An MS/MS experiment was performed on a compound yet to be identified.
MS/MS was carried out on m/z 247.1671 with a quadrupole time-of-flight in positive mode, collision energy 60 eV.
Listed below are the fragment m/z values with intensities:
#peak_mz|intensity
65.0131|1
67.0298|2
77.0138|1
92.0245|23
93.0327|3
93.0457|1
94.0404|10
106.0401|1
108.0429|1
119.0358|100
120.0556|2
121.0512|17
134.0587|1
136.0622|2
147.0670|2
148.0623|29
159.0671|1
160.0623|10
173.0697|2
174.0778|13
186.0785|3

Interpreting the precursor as [M+H]+ gives M = 247.1671 - 1.0073, i.e. 246.1598 Da.
6 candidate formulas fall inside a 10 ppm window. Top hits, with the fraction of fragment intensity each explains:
C14H21F3 +1.2 ppm, 0%
C12H18N6 +2.1 ppm, 98%
C9H19FN6O -2.5 ppm, 2%
C11H23ClN4 -5.3 ppm, 0%
C16H22O2 -8.8 ppm, 0%
Taking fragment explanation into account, C12H18N6 ranks highest (+2.1 ppm; RDBE 7).
Consistent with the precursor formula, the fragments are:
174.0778 C8H8N5+, loss of C4H11N
160.0623 C7H6N5+, loss of C5H13N
148.0623 C6H6N5+, loss of C6H13N
121.0512 C5H5N4+, loss of C7H14N2
119.0358 C5H3N4+, loss of C7H16N2
Answer: C12H18N6, CCNC1CCN(c2[nH]cnc3ncnc2-3)CC1
